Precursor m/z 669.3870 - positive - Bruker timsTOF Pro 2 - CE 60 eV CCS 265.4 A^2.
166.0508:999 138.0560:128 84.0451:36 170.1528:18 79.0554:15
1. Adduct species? [2M+H]+
2. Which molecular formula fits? C18H26N2O4
3. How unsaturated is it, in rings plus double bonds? 7
4. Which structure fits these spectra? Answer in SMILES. CCOC1CC(NC(=O)Cn2c(C)cc(O)cc2=O)C12CCCC2
